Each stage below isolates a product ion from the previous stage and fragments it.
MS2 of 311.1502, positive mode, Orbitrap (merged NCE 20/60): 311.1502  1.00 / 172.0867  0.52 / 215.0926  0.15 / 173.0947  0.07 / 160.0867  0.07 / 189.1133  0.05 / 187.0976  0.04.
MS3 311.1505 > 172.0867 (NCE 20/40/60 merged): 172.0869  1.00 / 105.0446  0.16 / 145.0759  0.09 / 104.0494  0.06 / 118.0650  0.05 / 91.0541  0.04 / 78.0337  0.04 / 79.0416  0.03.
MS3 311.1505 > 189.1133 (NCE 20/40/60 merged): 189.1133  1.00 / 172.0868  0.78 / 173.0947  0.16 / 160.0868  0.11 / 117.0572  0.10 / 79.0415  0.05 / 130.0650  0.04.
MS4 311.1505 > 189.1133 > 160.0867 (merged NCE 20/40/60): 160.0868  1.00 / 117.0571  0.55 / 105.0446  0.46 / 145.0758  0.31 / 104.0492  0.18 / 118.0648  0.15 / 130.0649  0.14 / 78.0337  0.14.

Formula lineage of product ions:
C17H19N4O2+ -(C7H9NO2)-> C10H10N3+
C17H19N4O2+ -(C7H6O2)-> C10H13N4+ -(CH3N)-> C9H10N3+
Adduct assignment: [M+H]+. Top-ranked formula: C17H18N4O2. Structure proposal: c1c(C)oc(C)c1C(=O)NCc1cc(-c2ccncc2)nn1C.
